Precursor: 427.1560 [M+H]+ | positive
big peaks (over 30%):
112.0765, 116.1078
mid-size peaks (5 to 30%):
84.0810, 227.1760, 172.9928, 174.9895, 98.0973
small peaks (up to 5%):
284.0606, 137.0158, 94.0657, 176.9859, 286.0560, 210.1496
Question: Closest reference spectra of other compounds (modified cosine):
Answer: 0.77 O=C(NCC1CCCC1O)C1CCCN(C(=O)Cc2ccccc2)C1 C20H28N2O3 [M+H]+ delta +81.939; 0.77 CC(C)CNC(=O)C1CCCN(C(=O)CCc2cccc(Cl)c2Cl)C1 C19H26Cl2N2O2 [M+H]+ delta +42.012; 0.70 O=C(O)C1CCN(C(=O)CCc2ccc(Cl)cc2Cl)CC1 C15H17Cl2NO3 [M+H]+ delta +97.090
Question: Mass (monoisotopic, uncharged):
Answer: 426.1477
Question: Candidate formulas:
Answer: C18H27N4O4PS (-0.8 ppm), C16H30N2O7S2 (-1.7 ppm), C21H28Cl2N2O3 (+2.4 ppm), C17H23F5N4OS (-6.0 ppm), C16H30ClF3O5S (+7.7 ppm); 212 CHNOPSFCl formulas within 10 ppm
Question: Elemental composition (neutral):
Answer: C21H28Cl2N2O3
Question: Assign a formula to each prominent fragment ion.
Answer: 116.1078 C6H14NO+; 112.0765 C6H10NO+; 84.0810 C5H10N+
Question: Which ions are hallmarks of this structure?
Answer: 84.0810 = tetrahydropyridinium (piperidine type)
Question: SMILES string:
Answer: CC1CN(C(=O)C2CCN(C(=O)CCc3cccc(Cl)c3Cl)CC2)CC(C)O1
Question: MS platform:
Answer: Bruker timsTOF Pro 2
Question: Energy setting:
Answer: 40 eV
Question: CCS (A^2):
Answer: 202.3
